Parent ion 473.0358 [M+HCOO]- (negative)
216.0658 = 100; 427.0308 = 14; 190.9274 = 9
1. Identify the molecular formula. C20H17BrN2O4
2. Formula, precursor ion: C21H18BrN2O6-
3. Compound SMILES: COC(=O)c1cc(OCC(=O)Nc2ccc(Br)cc2)c2cc(C)ccc2n1
4. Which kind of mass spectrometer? Orbitrap ID-X
5. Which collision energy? NCE 20
